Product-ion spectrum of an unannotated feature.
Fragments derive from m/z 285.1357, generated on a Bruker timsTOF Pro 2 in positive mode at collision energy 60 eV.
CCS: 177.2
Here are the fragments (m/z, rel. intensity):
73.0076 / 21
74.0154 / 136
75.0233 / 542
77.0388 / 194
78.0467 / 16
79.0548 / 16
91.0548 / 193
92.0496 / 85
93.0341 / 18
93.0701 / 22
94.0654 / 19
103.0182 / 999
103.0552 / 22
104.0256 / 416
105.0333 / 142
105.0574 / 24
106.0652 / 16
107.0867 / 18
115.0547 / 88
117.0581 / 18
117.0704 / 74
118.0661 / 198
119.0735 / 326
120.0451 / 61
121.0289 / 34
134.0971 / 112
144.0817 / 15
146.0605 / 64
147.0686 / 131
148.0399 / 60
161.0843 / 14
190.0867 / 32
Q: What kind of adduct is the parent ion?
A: [M+H]+
Q: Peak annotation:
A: 104.0256 C5H2N3+; 103.0182 C7H3O+; 75.0233 C6H3+
Q: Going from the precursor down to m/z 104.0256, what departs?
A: C10H15NO2
Q: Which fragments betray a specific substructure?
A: 105.0333 = benzoyl; 77.0388 = phenyl
Q: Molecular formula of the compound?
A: C15H16N4O2
Q: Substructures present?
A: amide; benzene ring
Q: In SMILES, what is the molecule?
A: CC(C)NC(=O)c1ccc(C(=O)Nc2cnccn2)cc1
